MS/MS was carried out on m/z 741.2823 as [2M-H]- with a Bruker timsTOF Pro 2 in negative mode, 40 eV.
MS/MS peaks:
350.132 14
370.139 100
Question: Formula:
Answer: C17H20F3N3O3
Question: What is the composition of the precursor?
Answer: C34H39F6N6O6-
